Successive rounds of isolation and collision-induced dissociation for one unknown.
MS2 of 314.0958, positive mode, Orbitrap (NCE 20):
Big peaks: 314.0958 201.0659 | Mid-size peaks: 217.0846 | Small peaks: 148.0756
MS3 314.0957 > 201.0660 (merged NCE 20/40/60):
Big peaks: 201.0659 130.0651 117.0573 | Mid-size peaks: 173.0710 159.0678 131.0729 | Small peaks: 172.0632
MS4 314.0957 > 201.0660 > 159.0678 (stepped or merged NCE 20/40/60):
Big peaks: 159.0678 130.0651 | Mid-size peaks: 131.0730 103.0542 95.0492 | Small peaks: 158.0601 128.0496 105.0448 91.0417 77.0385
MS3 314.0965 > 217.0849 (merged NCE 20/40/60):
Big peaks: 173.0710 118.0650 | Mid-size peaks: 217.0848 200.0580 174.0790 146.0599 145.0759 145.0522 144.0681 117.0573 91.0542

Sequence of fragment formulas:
C16H16N3O2S+ -(C5H7NS)-> C11H9N2O2+ -(CNO)-> C10H9NO+
C16H16N3O2S+ -(C5H5S)-> C11H11N3O2+
adduct	[M+H]+
formula	C16H15N3O2S
smiles	c1ccsc1CNC(=O)NCc1ccnc(-c2ccco2)c1
